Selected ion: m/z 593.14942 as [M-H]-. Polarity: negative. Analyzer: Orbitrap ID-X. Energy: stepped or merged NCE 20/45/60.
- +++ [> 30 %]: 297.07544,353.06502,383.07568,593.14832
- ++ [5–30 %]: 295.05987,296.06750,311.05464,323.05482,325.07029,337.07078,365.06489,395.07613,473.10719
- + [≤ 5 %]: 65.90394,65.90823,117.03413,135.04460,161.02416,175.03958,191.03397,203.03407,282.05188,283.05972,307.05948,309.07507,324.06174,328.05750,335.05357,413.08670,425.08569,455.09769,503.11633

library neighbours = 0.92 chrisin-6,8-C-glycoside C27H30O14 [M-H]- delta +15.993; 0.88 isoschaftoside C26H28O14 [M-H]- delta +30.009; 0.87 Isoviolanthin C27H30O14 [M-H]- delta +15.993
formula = C27H30O15
fragments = 473.10719 C23H21O11-; 383.07568 C20H15O8-; 365.06489 C20H13O7-; 353.06502 C19H13O7-; 325.07029 C18H13O6-; 323.05482 C18H11O6-; 297.07544 C17H13O5-; 296.06750 C17H12O5-
class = Flavonoids / Flavonoid glycosides
np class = Shikimates and Phenylpropanoids / Flavonoids / Flavones
groups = phenol, alcohol, benzene ring
smiles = o1c(-c2ccc(O)cc2)cc(=O)c2c(O)c(C3OC(CO)C(O)C(O)C3O)c(O)c(C3OC(CO)C(O)C(O)C3O)c12
name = Vicenin 2
